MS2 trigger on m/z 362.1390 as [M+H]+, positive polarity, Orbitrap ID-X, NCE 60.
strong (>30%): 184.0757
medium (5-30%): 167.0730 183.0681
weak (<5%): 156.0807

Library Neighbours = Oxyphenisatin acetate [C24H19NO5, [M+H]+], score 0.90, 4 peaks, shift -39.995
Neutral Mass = 361.1314
Formula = C22H19NO4
Fragments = 184.0757 C12H10NO+, 183.0681 C12H9NO+, 167.0730 C12H9N+
Class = Benzene and substituted derivatives / Diphenylmethanes
Smiles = CC(=O)Oc1ccc(C(c2ccc(OC(C)=O)cc2)c2ccccn2)cc1
Name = bisacodyl
